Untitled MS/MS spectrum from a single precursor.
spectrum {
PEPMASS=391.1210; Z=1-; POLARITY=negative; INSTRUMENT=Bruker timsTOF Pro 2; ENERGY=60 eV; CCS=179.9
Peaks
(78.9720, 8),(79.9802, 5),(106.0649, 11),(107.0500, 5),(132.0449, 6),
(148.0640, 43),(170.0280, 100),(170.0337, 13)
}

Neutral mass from [M+HCOO]-: 391.1210 - 44.9982 = 346.1228 Da.
For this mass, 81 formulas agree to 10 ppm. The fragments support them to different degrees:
C13H23N4O3PS -0.1 ppm, 100%
C14H23ClN4O2S -0.7 ppm, 100%
C12H19FN6O3S +1.3 ppm, 100%
C16H24Cl2N2O2 +3.8 ppm, 100%
C15H18N6O2S +4.6 ppm, 100%
In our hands C15H18N6O2S and C16H24Cl2N2O2 covered the product ions equally; we went with C15H18N6O2S (+4.6 ppm, RDBE 10).
MS2 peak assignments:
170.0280 C7H8NO2S-, loss of C9H11N5O2
148.0640 C6H6N5-, loss of C10H13NO4S
79.9802 H2NO2S-, loss of C16H17N5O2
78.9720 HNO2S-, loss of C16H18N5O2
Which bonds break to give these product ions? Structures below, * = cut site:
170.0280 *NS(=O)(=O)c1ccc(C)cc1
148.0640 *Nc1ccc2nc(C)nn2n1
79.9802 *NS(*)(=O)=O
78.9720 *NS(*)(=O)=O
These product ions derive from Cc1ccc(S(=O)(=O)NCCNc2ccc3nc(C)nn3n2)cc1, molecular formula C15H18N6O2S.
